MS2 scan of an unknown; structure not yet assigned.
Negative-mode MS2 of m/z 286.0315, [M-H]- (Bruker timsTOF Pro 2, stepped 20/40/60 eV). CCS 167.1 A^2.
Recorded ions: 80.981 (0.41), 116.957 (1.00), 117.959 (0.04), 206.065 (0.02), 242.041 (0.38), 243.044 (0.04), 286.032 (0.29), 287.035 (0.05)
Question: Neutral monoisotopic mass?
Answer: 287.0383
Question: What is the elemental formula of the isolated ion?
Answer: C12H13ClNO3S-
Question: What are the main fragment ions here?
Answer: 242.041 C11H13ClNOS-, 116.957 C4H2ClS-, 80.981 C4HS-
Question: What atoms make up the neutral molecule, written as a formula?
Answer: C12H14ClNO3S
Question: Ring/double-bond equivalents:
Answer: 6
Question: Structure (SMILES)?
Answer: c1cc(C(=O)N2CC(C(=O)O)CCC2C)sc1Cl
